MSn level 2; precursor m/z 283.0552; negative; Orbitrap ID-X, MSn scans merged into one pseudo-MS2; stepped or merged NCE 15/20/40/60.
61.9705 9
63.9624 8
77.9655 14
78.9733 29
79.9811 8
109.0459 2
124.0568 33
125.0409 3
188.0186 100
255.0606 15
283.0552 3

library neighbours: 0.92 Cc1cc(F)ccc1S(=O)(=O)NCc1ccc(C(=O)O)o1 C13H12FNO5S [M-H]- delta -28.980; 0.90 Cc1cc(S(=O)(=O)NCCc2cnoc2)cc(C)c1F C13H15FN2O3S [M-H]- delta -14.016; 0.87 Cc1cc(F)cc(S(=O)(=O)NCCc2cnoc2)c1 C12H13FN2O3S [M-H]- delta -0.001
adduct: [M-H]-
formula: C12H13FN2O3S
groups: sulfonamide, benzene ring, aryl fluoride
smiles: n1cc(CCNS(=O)(=O)c2cccc(F)c2C)co1
